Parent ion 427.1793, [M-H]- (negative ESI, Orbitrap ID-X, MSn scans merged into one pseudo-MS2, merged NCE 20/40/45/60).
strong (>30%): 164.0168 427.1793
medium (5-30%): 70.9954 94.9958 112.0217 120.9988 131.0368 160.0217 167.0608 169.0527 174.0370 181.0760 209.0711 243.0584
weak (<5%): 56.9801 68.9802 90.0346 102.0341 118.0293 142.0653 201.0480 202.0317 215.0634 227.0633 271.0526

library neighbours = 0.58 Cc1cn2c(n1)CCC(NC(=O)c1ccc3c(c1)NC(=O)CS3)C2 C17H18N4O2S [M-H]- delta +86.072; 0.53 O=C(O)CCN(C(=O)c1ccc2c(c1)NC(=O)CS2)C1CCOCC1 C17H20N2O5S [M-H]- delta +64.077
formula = C22H28N4O3S
precursor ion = C22H27N4O3S-
smiles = c1(C2C(C(=O)c3sc(C)nc3C)=C(O)C(=O)N2CCCN(CC)CC)ccncc1
